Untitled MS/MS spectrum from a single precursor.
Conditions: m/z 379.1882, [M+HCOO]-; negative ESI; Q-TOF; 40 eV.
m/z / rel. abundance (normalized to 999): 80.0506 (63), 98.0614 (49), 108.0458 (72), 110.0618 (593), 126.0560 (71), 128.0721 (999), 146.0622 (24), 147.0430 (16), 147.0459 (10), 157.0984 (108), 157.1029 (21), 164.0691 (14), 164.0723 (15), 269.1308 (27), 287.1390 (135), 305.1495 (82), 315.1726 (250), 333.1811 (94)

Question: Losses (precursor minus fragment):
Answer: CH2O2 (formic acid from the adduct) to 333.1811
Question: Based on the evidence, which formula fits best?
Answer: C18H26N2O4
Question: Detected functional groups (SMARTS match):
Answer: amide, benzene ring
Question: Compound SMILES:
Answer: CCOc1ccccc1CCC(=O)NCC1(C(N)=O)CCOCC1
